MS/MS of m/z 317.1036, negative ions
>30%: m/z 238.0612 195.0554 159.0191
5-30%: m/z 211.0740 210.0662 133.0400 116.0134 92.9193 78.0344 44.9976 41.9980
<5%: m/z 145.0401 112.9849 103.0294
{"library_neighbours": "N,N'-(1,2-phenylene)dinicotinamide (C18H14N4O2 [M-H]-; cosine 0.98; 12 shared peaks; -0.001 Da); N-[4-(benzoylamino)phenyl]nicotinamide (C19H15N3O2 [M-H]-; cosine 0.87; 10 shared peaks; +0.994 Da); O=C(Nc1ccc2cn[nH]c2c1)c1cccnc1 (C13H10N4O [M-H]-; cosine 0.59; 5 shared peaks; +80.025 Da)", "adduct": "[M-H]-", "formula": "C18H14N4O2", "groups": "amide; benzene ring; pyridine", "smiles": "O=C(Nc1ccccc1NC(=O)c1ccncc1)c1ccncc1", "name": "N,N'-(1,2-Phenylene)diisonicotinamide", "instrument": "Orbitrap ID-X", "collision_energy": "60% (normalized)"}
